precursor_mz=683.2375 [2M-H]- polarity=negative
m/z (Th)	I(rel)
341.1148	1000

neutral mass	342.1216
formula	C18H18N2O5
fragments	341.1148 C18H17N2O5-
instrument	Bruker timsTOF Pro 2
collision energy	20 eV
ccs	248.7
